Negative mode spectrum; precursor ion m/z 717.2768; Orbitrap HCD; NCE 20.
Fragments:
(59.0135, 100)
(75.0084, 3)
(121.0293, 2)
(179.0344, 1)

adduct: [M+HCOO]-
formula: C35H44O13
fragments: 59.0135 C2H3O2-
np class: Terpenoids; Diterpenoids
groups: ester, ketone, alcohol, benzene ring
smiles: CC(=O)OC1C2(O)CC(C)C(OC(=O)c3ccccc3)C2C(OC(=O)CO)C2(OC(C)=O)CC3C(=O)C(C)(C)CC3C1(C)C2OC(C)=O
